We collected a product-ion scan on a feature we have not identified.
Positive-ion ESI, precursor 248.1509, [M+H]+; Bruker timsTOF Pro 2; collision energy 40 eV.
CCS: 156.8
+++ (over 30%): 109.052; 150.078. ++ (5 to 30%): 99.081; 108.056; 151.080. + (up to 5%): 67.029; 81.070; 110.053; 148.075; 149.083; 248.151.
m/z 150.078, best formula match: C6H8N5+. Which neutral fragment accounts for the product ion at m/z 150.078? C6H10O. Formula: C12H17N5O. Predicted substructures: aniline nitrogen, pyrimidine. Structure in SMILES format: Cc1cc(NC(C)C2CCCO2)n2ncnc2n1.
